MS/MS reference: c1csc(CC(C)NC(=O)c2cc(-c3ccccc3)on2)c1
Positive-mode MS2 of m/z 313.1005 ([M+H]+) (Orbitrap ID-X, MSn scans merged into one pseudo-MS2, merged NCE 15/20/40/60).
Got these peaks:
++ 5-30%: [44.979	51.023	53.039	70.029	77.038	79.054	81.070	89.038	95.049	103.054	116.049	140.053	141.056	145.003]
+++ >30%: [97.010	105.033	125.042	189.066	215.082]
